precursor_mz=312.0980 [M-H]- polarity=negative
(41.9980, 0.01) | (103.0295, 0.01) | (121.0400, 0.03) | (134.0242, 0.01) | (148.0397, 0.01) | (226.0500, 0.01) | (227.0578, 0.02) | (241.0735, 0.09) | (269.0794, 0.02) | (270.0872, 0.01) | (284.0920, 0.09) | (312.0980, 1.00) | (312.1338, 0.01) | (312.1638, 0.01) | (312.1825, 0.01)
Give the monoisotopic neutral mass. 313.1063. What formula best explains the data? C16H15N3O4. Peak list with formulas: 121.0400 C6H5N2O-. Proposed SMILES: COc1cc(C=NNC(=O)c2ccncc2)ccc1OC(C)=O. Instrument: Orbitrap ID-X. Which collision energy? NCE 20%.
